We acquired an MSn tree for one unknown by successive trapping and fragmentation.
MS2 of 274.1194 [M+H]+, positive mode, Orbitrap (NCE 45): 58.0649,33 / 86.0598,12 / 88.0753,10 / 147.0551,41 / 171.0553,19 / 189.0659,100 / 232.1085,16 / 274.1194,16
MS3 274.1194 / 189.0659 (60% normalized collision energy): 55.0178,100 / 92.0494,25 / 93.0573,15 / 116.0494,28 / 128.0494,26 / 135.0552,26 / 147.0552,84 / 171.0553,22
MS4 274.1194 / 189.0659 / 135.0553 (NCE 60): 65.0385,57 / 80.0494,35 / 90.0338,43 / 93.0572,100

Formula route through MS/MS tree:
C14H16N3O3+, minus C4H7NO gives C10H9N2O2+, minus C3H2O gives C7H7N2O+
- Provide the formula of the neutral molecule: C14H15N3O3
- SMILES: CC1C(=O)N(c2ccc3c(c2)NC(=O)CC3)C(=O)N1C
